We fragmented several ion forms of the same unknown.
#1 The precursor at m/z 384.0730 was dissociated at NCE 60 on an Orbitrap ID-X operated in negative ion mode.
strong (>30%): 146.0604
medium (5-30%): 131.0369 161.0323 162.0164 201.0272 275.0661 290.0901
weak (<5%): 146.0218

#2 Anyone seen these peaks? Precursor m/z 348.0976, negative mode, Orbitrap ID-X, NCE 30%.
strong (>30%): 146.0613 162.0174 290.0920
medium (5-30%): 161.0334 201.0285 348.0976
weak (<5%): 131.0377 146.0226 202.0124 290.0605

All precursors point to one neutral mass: 349.1036 from 384.0730 as [M+Cl]-, 349.1049 from 348.0976 as [M-H]-.
{"formula": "C17H14F3N3O2", "fragments": "from the [M-H]- precursor, 290.0920 C15H11F3N3-, 201.0285 C8H4F3N2O-, 161.0334 C6H4F3N2-, 146.0613 C9H8NO-", "name": "EiM08-38345", "smiles": "Cn1ccc2c(OCC(=O)Nc3ccc(C(F)(F)F)nc3)cccc21"}
